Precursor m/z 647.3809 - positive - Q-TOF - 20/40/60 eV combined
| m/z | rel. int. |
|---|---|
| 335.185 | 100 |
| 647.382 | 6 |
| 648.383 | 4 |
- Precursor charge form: [2M+Na]+
- Anyone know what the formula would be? C18H24N4O
- What's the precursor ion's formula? C36H48N8NaO2+
